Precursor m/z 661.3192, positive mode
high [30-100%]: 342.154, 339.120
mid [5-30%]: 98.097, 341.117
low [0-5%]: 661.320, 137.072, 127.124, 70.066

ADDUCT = [2M+Na]+
FORMULA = C15H21N5O3
NAME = 5-[(2R,4R)-4-methoxy-1-[5-(propan-2-yl)-1H-pyrazole-3-carbonyl]pyrrolidin-2-yl]-3-methyl-1,2,4-oxadiazole
SMILES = COC1CC(c2nc(C)no2)N(C(=O)c2cc(C(C)C)[nH]n2)C1
INSTRUMENT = Bruker timsTOF Pro 2
COLLISION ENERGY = stepped 20/40/60 eV
CCS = 252.9
